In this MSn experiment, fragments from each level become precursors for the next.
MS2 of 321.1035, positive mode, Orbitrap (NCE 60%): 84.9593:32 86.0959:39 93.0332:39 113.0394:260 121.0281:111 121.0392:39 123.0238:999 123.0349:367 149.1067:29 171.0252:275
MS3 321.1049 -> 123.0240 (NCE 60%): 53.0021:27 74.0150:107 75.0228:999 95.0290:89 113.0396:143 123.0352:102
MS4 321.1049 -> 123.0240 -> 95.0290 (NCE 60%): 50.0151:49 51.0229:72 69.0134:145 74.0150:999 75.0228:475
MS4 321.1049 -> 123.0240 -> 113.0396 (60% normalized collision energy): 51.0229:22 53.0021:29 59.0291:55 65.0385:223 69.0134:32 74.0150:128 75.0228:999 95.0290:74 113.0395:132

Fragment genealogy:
C16H15F2N2O3+ -(C9H11FN2O2)-> C7H4FO+ -(CO)-> C6H4F+
1. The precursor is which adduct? [M+H]+
2. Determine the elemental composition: C16H14F2N2O3
3. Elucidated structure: CC1CN(C(=O)c2ccccc2OC(F)F)c2cccnc2O1
